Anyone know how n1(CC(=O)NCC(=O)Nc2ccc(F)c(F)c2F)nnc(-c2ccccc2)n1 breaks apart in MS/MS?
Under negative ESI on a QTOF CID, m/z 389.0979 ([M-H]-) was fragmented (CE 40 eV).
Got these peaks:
- tall, >30%: 118.0658, 146.0224, 154.0112, 156.0269, 183.0379
- medium, 5-30%: 117.0455, 167.0182, 186.0168
